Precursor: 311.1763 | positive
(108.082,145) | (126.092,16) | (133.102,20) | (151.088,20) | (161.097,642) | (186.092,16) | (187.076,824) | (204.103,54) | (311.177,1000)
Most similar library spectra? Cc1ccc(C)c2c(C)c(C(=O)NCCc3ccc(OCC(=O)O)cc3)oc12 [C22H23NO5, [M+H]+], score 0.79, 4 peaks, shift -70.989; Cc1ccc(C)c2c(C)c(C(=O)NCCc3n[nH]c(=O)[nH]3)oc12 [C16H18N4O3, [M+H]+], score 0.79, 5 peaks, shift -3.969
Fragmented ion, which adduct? [M+H]+
Formulas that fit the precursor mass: C19H22N2O2 (+2.9 ppm), C9H20F2N8O2 (+4.2 ppm), C14H23ClN6 (+5.6 ppm); 25 CHNOPSFCl formulas within 10 ppm
Composition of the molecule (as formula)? C19H22N2O2
MS2 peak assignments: 204.103 C12H14NO2+; 187.076 C12H11O2+; 161.097 C11H13O+; 108.082 C7H10N+
Degrees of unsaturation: 10
Give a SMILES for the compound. Cc1ccc(C)c2c(C)c(C(=O)NC3CCC(CC#N)C3)oc12
Which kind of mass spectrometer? Bruker timsTOF Pro 2
Which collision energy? 20 eV
Collision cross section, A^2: 176.1
